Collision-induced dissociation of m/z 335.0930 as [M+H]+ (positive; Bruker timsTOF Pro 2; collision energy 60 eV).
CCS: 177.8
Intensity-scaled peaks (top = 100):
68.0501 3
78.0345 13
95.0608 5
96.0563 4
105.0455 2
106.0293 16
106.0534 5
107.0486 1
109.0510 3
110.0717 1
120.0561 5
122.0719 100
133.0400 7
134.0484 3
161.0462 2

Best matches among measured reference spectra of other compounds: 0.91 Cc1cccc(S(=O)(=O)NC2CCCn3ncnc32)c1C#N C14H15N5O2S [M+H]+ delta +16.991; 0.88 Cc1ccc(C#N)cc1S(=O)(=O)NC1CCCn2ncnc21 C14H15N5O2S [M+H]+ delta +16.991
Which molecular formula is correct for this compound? C13H14N6O3S
Annotated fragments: 133.0400 C7H5N2O+; 122.0719 C6H8N3+; 120.0561 C6H6N3+
Index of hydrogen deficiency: 10
Which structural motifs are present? sulfonamide, pyridine
Deduced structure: Cc1noc2ncc(S(=O)(=O)NC3CCCn4ncnc43)cc12
